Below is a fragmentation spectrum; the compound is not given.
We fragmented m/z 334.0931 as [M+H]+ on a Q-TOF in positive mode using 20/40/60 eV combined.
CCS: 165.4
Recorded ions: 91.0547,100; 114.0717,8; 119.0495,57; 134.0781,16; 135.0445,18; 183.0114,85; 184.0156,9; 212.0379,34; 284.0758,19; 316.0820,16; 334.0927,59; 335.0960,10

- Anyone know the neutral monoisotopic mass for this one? 333.0846
- The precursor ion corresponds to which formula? C14H18F2NO4S+
- Base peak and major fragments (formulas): 183.0114 C8H7O3S+, 119.0495 C8H7O+, 91.0547 C7H7+
- Write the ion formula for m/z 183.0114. C8H7O3S+
- Single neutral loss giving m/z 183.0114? C6H11F2NO
- Which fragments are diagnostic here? 91.0547 = benzyl/tropylium
- What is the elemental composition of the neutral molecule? C14H17F2NO4S
- Rings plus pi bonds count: 6
- What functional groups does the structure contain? alcohol; sulfonamide; benzene ring; piperidine
- SMILES: C1(CO)CN(S(=O)(=O)c2cccc3c2OCC3)CCC1(F)F
